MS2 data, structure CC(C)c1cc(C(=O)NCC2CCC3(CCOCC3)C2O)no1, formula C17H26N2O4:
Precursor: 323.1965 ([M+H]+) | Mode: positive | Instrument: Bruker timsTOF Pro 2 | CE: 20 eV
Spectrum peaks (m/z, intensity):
> 30 % at m/z 151.112 [C10H15O+], 155.082 [C7H11N2O2+], 305.187 [C17H25N2O3+].
5–30 % at m/z 107.086 [C8H11+], 121.102 [C9H13+], 133.102 [C10H13+], 167.082 [C8H11N2O2+], 323.197 [C17H27N2O4+].
≤ 5 % at m/z 79.055 [C6H7+], 91.055 [C7H7+], 105.070 [C8H9+], 109.102 [C8H13+], 123.118 [C9H15+], 138.056 [C7H8NO2+], 275.176 [C16H23N2O2+], 287.175 [C17H23N2O2+].
Ion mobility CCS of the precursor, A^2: 181.1
